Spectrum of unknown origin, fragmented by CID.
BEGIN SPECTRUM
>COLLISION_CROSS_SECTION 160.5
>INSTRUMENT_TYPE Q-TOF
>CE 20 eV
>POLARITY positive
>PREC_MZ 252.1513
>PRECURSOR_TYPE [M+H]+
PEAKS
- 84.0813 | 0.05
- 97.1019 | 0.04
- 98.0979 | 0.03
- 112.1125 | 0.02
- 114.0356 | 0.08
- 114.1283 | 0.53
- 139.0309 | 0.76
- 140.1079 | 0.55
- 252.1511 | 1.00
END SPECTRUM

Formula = C13H18FN3O
Smiles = CC1CCCN(C(=O)Nc2ccncc2F)CC1
